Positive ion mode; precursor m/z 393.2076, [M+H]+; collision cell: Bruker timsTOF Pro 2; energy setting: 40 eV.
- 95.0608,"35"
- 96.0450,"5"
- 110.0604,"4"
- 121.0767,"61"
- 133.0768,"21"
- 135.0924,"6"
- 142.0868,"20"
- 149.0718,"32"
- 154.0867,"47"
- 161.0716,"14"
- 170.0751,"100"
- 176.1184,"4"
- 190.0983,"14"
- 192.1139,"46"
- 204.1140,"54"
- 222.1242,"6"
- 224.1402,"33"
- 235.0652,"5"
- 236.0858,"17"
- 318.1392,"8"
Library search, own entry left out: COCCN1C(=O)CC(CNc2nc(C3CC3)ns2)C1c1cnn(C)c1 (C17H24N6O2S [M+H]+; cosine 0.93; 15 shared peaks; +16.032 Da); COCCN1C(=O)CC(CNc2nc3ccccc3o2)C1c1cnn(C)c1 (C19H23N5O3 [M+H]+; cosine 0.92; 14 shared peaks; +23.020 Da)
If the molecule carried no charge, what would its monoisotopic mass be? 392.1994
Which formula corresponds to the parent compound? C18H28N6O2S
Peak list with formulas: 204.1140 C11H14N3O+, 192.1139 C10H14N3O+, 170.0751 C7H12N3S+, 154.0867 C8H12NO2+, 121.0767 C7H9N2+
Structure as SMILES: N(CC1CC(=O)N(CCOC)C1c1cnn(C)c1)c1nc(C(C)(C)C)ns1
